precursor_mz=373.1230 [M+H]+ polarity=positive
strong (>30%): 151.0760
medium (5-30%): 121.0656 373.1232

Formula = C19H20N2O4S
Groups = methoxy, sulfonamide, benzene ring, pyridine
Smiles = COc1ccc(OC)c(CNS(=O)(=O)c2cccc3cc(C)cnc23)c1
Instrument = Bruker timsTOF Pro 2
Collision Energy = 20 eV
